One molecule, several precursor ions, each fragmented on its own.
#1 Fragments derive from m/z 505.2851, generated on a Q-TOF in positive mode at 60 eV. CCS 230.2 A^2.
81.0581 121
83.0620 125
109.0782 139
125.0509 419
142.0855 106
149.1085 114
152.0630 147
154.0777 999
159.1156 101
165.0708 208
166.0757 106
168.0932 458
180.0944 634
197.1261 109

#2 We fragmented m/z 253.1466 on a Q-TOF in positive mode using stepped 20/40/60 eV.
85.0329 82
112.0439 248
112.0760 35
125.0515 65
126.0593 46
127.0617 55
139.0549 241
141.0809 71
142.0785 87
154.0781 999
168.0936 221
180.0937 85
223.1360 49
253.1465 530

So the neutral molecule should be 252.1389 from 505.2851 as [2M+H]+; 252.1393 from 253.1466 as [M+H]+.
Formula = C12H17FN4O
Fragments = from the [M+H]+ precursor, 180.0937 C9H11FN3+; 168.0936 C8H11FN3+; 154.0781 C7H9FN3+; 142.0785 C6H9FN3+; 112.0439 C5H5FN2+
Smiles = CCc1ncnc(N2CC(NC3COC3)C2)c1F
